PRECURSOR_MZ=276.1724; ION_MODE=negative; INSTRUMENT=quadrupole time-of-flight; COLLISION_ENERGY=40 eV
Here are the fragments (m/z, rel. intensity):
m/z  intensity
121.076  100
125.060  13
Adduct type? [M-H]-. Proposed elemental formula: C15H23N3O2. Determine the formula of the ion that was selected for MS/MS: C15H22N3O2-. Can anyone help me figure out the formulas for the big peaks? 125.060 C7H9O2-; 121.076 C7H9N2-. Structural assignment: Cc1ccc(NC(=O)C(CN)C2CCOCC2)c(C)n1.
